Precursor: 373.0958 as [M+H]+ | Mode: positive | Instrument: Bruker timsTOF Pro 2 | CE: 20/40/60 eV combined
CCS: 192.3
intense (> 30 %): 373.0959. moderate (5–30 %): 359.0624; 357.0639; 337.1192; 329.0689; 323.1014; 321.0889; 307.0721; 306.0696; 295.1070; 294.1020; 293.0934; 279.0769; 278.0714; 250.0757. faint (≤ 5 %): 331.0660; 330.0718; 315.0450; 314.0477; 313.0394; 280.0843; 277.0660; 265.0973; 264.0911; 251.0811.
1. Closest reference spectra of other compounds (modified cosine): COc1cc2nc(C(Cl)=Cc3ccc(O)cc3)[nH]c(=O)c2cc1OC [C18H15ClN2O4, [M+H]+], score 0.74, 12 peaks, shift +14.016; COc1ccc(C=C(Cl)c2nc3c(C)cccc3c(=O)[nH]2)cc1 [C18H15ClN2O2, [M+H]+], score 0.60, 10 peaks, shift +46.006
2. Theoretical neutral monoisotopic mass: 372.0877
3. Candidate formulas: C19H17ClN2O4 (+2.3 ppm), C21H8N8 (+3.6 ppm), C11H20F4O7S (+5.2 ppm), C8H18ClF4N6O2P (+8.5 ppm); 151 CHNOPSFCl formulas within 10 ppm
4. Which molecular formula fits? C19H17ClN2O4
5. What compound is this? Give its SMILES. COc1cccc(C=C(Cl)c2nc3cc(OC)c(OC)cc3c(=O)[nH]2)c1
